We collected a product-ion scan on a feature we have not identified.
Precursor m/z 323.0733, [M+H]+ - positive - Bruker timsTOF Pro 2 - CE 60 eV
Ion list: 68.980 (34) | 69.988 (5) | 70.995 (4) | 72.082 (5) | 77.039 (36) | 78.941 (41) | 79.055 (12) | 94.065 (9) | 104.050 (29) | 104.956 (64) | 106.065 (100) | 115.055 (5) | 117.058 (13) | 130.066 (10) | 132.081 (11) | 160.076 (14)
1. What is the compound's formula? C14H15ClN4OS
2. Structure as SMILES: CN(Cc1nnsc1Cl)C1CCN(c2ccccc2)C1=O
